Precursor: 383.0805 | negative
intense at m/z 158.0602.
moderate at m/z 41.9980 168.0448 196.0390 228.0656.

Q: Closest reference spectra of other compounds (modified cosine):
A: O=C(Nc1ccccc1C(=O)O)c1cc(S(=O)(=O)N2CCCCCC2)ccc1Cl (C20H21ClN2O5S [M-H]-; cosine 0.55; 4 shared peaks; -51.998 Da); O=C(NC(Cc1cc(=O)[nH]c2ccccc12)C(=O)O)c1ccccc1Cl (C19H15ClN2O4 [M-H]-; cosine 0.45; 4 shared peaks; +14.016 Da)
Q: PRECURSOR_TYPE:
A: [M-H]-
Q: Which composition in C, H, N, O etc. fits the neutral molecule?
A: C20H17ClN2O4
Q: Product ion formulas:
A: 228.0656 C13H10NO3-, 168.0448 C11H6NO-, 41.9980 CNO-
Q: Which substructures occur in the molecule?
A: ester; amide; methoxy; benzene ring; pyridine; aryl chloride
Q: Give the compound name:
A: Rebamipide methyl ester
Q: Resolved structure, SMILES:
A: COC(=O)C(Cc1cc(=O)[nH]c2ccccc12)NC(=O)c1ccc(Cl)cc1
Q: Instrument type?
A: Orbitrap ID-X
Q: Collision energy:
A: NCE 60
